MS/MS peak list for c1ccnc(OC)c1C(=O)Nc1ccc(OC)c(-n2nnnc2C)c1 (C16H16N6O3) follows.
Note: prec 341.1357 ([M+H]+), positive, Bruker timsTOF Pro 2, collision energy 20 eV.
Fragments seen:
tall (over 30%): 136.0400 [C7H6NO2+]
medium (5 to 30%): 282.1116	295.1190
short (up to 5%): 313.1304	341.1352 [C16H17N6O3+]	298.1155
